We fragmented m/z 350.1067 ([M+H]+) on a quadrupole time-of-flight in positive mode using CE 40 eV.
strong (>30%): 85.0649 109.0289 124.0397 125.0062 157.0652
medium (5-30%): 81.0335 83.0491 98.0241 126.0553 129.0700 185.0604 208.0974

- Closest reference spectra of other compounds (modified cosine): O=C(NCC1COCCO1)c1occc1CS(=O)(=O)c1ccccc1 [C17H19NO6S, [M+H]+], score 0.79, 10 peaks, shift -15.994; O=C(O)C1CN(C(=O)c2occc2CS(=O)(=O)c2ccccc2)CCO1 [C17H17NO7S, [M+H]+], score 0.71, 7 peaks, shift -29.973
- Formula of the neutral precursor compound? C17H19NO5S
- Fragment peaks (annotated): 208.0974 C11H14NO3+; 125.0062 C6H5OS+; 124.0397 C6H6NO2+; 109.0289 C6H5O2+; 85.0649 C5H9O+
- Connectivity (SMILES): O=C(NCC1CCCO1)c1occc1CS(=O)(=O)c1ccccc1
